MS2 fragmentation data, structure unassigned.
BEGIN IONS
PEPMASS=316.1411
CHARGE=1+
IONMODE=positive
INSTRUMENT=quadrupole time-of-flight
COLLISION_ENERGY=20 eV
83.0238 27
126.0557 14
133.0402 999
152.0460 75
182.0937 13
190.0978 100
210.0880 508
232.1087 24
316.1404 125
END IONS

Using [M+H]+, the arithmetic 316.1411 - 1.0073 gives 315.1338 Da for M.
Formula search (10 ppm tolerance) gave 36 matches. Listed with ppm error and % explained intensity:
C12H18FN5O4 -1.5 ppm, 100%
C15H17N5O3 +2.2 ppm, 100%
C10H18ClN9O +4.9 ppm, 100%
C9H18N9O2P +5.4 ppm, 100%
Result: C15H17N5O3 (+2.2 ppm, RDBE 10). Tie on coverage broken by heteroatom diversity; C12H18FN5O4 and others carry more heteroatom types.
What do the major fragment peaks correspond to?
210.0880 C9H12N3O3+, loss of C6H6N2
190.0978 C10H12N3O+, loss of C5H6N2O2
152.0460 C6H6N3O2+, loss of C9H12N2O
133.0402 C7H5N2O+, loss of C8H13N3O2
Substructure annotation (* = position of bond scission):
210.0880 *C(=O)N1CC(C)OC(c2nc(C)no2)C1
190.0978 *C(C)CN(*)C(=O)c1ccc(C#N)n1C
133.0402 *C(=O)c1ccc(C#N)n1C
The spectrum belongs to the C15H17N5O3 compound Cc1noc(C2CN(C(=O)c3ccc(C#N)n3C)CC(C)O2)n1.
